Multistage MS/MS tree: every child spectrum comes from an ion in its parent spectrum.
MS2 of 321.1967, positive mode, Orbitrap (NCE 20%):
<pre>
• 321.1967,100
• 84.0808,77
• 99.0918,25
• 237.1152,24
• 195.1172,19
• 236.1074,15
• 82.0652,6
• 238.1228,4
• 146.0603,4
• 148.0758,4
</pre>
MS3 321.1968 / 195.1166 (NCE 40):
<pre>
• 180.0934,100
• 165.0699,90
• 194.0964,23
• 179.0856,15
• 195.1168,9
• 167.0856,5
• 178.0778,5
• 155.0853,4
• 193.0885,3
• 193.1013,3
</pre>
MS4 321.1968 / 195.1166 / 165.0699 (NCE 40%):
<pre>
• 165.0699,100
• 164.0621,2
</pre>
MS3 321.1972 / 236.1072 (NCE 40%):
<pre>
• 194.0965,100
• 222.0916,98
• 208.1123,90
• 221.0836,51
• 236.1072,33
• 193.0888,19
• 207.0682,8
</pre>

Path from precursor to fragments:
C21H25N2O+, minus C6H10N2O gives C15H15+, minus C2H6 gives C13H9+
C21H25N2O+, minus C5H11N gives C16H14NO+
How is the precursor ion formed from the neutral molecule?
[M+H-H2O]+
Formula:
C21H26N2O2
Is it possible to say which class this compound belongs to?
Benzene and substituted derivatives / Diphenylmethanes
Which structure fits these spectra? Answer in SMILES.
Cc1cccc(C(O)(C(=O)NN2CCCCC2)c2cccc(C)c2)c1
